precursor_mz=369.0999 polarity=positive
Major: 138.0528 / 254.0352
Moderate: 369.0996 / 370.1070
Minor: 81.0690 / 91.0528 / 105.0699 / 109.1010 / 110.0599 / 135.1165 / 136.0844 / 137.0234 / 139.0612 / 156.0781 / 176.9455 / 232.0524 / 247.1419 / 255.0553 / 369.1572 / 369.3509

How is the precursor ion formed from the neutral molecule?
[M+Na]+
Enter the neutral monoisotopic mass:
346.1100
Possible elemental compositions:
C16H18N4O3S (+2.1 ppm), C12H26O7S2 (-3.8 ppm), C8H14F4N8O3 (-5.3 ppm), C15H17F3N2O4 (-9.7 ppm); 91 CHNOPSFCl formulas within 10 ppm
Elemental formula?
C16H18N4O3S
Neutral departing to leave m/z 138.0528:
C11H9N3OS
Functional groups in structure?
carboxylic acid, urea, benzene ring, pyrrolidine
Tentative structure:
Cc1ccc(Cc2nnc(NC(=O)N3CCC(C(=O)O)C3)s2)cc1
Instrument:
Bruker timsTOF Pro 2
Energy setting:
stepped 20/40/60 eV
CCS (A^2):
196.9
